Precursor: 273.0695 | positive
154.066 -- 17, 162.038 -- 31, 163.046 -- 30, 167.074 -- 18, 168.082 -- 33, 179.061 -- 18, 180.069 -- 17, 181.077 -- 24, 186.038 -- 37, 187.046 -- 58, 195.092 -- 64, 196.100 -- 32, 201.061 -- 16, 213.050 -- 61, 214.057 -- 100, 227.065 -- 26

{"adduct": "[M+H]+", "formula": "C14H12N2O2S", "smiles": "Cc1cc(C)c2c(-n3cccc3)c(C(=O)O)sc2n1", "instrument": "Orbitrap ID-X", "collision_energy": "NCE 60%"}
